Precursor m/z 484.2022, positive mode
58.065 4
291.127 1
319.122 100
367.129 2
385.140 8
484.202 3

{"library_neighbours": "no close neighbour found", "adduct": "[M+H]+", "neutral_mass": "483.1940", "formula": "C24H29N5O4S", "fragments": "319.122 C15H19N4O2S+, 58.065 C3H8N+", "smiles": "CCOC(=O)c1ccc(NC(=O)CSc2cc(N3CCC(C(=O)NC4CC4)CC3)ncn2)cc1", "name": "ETHYL 4-[2-({6-[4-(CYCLOPROPYLCARBAMOYL)PIPERIDIN-1-YL]PYRIMIDIN-4-YL}SULFANYL)ACETAMIDO]BENZOATE", "instrument": "Orbitrap ID-X", "collision_energy": "NCE 30%"}
